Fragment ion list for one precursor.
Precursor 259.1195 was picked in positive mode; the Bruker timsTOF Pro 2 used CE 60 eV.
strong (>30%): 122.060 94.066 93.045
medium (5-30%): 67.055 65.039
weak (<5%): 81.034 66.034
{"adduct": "[M+H]+", "formula": "C13H14N4O2", "name": "6-(2,5-dimethyl-1H-pyrrole-3-amido)pyridine-2-carboxamide", "smiles": "Cc1cc(C(=O)Nc2cccc(C(N)=O)n2)c(C)[nH]1"}
